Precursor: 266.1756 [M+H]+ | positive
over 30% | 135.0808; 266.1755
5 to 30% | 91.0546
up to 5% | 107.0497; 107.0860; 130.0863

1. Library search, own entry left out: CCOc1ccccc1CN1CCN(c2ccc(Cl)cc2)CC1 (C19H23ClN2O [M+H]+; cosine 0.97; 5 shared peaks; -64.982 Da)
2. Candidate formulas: C15H23NO3 (+2.0 ppm), C13H25F2NS (+2.8 ppm), C10H24ClN5O (+5.2 ppm), C9H24N5O2P (+5.9 ppm); 8 CHNOPSFCl formulas within 10 ppm
3. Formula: C15H23NO3
4. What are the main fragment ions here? 135.0808 C9H11O+; 107.0860 C8H11+; 91.0546 C7H7+
5. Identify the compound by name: {1-[(2-ethoxyphenyl)methyl]-3-(hydroxymethyl)pyrrolidin-3-yl}methanol
6. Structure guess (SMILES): CCOc1ccccc1CN1CCC(CO)(CO)C1
7. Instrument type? Bruker timsTOF Pro 2
8. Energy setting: 20 eV
9. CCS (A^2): 160.0
